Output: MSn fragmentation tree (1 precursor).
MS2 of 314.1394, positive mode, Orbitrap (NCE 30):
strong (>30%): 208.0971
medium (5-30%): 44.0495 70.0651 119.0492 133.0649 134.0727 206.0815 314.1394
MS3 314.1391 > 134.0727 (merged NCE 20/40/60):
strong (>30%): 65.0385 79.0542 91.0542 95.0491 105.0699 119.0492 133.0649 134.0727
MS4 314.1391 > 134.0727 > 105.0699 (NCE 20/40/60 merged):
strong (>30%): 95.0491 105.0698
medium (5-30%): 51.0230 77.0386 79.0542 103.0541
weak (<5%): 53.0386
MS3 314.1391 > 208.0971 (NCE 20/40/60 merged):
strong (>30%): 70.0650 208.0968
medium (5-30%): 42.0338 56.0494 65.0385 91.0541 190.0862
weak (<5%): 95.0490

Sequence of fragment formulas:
C18H20NO4+ -(C9H10NO3)-> C9H10O+ -(CHO)-> C8H9+
C18H20NO4+ -(C7H6O)-> C11H14NO3+
ADDUCT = [M+H]+
FORMULA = C18H19NO4
SMILES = O=C(O)c1cccc(OCCN2CCOc3ccccc3C2)c1
